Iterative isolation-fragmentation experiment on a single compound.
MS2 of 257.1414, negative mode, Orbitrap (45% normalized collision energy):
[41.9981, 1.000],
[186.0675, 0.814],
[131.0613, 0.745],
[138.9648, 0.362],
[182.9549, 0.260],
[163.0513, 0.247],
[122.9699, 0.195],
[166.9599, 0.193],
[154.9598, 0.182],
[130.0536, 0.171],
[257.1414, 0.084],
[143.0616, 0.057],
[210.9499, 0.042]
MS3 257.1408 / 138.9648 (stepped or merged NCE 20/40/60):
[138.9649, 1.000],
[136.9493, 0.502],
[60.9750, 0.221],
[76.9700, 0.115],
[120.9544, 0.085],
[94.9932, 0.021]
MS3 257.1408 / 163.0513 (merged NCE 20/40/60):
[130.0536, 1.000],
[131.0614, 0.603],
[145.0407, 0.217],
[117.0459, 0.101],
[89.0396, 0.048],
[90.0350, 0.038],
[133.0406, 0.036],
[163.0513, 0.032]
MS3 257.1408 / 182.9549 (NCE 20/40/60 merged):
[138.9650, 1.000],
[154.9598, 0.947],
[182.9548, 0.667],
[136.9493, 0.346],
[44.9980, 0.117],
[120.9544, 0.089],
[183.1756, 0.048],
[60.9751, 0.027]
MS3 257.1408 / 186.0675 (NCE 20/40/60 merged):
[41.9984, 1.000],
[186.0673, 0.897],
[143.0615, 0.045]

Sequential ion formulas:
C14H17N4O-, minus C4H9N gives C10H8N3O-
Adduct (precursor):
[M-H]-
Give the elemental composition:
C14H18N4O
Proposed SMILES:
O=C(NCCc1ccc2cn[nH]c2c1)N1CCCC1
